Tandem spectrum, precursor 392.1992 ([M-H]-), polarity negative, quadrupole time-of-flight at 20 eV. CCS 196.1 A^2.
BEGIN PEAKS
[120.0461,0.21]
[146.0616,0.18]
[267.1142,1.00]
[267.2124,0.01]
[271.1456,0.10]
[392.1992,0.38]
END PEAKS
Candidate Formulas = C23H27N3O3 (+3.1 ppm), C18H27F4N3O2 (+6.5 ppm), C18H36ClN3S2 (+6.5 ppm); 61 CHNOPSFCl formulas within 10 ppm
Formula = C23H27N3O3
Rdbe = 12
Smiles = O=C(CC(NC(=O)c1ccccc1)c1ccccc1)NCCC(=O)N1CCCC1
